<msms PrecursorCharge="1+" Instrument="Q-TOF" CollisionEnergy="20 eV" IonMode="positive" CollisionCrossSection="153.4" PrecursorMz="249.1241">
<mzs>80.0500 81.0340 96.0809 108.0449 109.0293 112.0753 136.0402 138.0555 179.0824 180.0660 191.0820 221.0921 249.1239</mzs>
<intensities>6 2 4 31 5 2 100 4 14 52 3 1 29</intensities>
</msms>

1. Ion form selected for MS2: [M+H]+
2. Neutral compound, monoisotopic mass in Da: 248.1161
3. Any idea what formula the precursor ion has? C13H17N2O3+
4. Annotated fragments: 180.0660 C9H10NO3+, 179.0824 C9H11N2O2+, 136.0402 C7H6NO2+, 108.0449 C6H6NO+, 80.0500 C5H6N+
5. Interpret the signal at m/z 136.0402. C7H6NO2+
6. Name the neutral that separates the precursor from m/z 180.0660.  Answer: C4H7N
7. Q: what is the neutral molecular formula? C13H16N2O3
8. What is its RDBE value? 7
9. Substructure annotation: amide; morpholine
10. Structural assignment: O=C(c1ocnc1C1CC1)N1CCOCC12CC2
